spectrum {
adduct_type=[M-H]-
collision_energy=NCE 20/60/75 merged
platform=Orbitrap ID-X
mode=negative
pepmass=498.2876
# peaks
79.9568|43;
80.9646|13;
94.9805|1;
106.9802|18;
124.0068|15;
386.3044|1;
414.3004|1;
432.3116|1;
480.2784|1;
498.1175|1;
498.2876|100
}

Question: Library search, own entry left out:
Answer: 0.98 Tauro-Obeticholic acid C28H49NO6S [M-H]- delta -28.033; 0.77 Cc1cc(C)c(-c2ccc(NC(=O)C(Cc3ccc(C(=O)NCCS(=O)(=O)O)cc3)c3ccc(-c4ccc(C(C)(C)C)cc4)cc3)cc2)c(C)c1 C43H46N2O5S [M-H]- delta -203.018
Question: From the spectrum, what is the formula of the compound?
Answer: C26H45NO6S
Question: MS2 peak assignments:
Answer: 124.0068 C2H6NO3S-, 106.9802 C2H3O3S-, 80.9646 HO3S-, 79.9568 O3S-
Question: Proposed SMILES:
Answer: CC(CCC(=O)NCCS(=O)(=O)O)C1CCC2C3C(O)CC4CC(O)CCC4(C)C3CCC12C
Question: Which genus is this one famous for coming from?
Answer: Homo
